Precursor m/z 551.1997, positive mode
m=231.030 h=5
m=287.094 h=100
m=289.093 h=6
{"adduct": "[2M+Na]+", "formula": "C12H16N4OS", "fragments": "287.094 C12H16N4NaOS+", "rdbe": "7", "instrument": "Bruker timsTOF Pro 2", "collision_energy": "40 eV", "ccs": "249.8"}
